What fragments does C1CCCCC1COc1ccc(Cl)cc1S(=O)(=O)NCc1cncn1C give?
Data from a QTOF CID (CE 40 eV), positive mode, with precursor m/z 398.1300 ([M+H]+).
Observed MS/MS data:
   ProductMz          int   Annotation
     83.0612         0.12      C4H7N2+
     95.0611         0.14      C5H7N2+
     96.0562         0.07      C4H6N3+
    110.0721         0.15      C5H8N3+
    112.0874         1.00     C5H10N3+
    302.0375         0.23
    398.1318         0.26 C18H25ClN3O3S+
